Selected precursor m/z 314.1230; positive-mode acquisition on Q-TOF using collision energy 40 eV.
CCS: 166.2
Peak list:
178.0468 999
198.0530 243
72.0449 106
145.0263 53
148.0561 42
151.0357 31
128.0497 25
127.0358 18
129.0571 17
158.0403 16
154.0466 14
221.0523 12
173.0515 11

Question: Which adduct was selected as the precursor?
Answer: [M+H]+
Question: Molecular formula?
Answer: C13H14F3N5O
Question: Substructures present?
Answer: urea, benzene ring, trifluoromethyl
Question: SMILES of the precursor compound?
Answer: CN(C)C(=O)NCc1cn(-c2ccccc2C(F)(F)F)nn1
Question: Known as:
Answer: 3,3-dimethyl-1-({1-[2-(trifluoromethyl)phenyl]-1H-1,2,3-triazol-4-yl}methyl)urea
